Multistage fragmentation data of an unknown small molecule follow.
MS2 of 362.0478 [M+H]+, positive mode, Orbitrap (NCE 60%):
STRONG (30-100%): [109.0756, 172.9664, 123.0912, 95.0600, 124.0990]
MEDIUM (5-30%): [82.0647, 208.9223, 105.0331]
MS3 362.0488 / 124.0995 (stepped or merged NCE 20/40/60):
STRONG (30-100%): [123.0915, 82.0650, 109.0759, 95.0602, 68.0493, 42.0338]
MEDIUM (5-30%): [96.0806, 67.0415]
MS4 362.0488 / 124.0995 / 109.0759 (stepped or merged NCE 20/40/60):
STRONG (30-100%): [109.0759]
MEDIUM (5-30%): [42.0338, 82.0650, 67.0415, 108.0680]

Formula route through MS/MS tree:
C14H18Cl2N3O2S+, minus C7H6Cl2NO2S gives C7H12N2+, minus CH3 gives C6H9N2+
- Determine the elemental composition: C14H17Cl2N3O2S
- Propose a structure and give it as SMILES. c1(CN(C)S(=O)(=O)c2cc(Cl)ccc2Cl)cnn(CC)c1C
